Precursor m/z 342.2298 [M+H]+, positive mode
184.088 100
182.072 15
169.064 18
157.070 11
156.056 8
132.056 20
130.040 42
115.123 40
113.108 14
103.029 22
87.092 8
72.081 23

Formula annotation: C19H27N5O. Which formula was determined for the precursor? C19H28N5O+. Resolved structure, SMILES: c1(N2CCC(CC(=O)N3CCN(CC)CC3)CC2)ccc(C#N)nc1. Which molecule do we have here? 5-{4-[2-(4-ethylpiperazin-1-yl)-2-oxoethyl]piperidin-1-yl}pyridine-2-carbonitrile. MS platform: Bruker timsTOF Pro 2. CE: 60 eV. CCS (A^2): 175.1.
